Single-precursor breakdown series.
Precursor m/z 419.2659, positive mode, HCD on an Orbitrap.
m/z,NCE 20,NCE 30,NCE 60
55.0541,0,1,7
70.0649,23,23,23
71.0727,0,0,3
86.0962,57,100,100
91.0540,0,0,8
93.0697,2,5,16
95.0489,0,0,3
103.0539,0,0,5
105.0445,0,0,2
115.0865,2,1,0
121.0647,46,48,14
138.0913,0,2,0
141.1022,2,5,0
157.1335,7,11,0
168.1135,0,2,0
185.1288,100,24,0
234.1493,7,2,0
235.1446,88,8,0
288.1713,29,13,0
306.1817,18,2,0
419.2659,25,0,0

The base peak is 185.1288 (C9H17N2O2+) when the collision energy is low and 86.0962 (C5H12N+) when it is high.
1. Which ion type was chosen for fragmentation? [M+H]+
2. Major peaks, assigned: 306.1817 C16H24N3O3+; 288.1713 C16H22N3O2+; 235.1446 C13H19N2O2+; 185.1288 C9H17N2O2+; 157.1335 C8H17N2O+; 121.0647 C8H9O+; 93.0697 C7H9+; 86.0962 C5H12N+
3. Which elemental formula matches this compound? C22H34N4O4
4. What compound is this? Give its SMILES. CC=CC=CC=CC(=O)N(C)C(C(=O)NC(C)C(=O)N1CCCC1C(N)=O)C(C)C
